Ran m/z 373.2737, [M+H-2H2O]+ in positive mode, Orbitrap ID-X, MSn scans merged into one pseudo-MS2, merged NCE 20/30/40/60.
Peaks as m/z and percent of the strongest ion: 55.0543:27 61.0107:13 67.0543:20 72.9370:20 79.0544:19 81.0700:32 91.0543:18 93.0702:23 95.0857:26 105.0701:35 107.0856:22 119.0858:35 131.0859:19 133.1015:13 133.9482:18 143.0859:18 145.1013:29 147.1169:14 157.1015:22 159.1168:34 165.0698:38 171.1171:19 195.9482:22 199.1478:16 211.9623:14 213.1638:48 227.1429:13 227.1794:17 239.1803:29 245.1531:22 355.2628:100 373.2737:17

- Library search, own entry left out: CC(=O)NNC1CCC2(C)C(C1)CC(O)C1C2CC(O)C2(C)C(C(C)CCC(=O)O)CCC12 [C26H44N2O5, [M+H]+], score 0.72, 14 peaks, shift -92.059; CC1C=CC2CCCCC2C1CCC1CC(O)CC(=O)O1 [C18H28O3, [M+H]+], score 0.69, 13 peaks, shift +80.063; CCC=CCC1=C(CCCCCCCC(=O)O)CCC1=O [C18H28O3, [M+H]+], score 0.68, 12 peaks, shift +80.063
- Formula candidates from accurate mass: C24H40O5 (-0.1 ppm), C19H41ClN4O3 (+2.0 ppm), C25H41FOS (+3.3 ppm); 15 CHNOPSFCl formulas within 5 ppm
- Assigned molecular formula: C24H40O5
- Parent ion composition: C24H37O3+
- What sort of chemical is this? Lipids and lipid-like molecules > Steroids and steroid derivatives > Bile acids, alcohols and derivatives
- Biosynthetic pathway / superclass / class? Terpenoids; Steroids; Cholane steroids
- Which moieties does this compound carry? carboxylic acid; alcohol; steroid-type tetracycle
- Compound: cholic acid
- Annotated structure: C1C(O)CCC2(C)C1CC(O)C1C2CC(O)C2(C)C(C(C)CCC(=O)O)CCC12
- Known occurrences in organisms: Homo sapiens, Caenorhabditis elegans
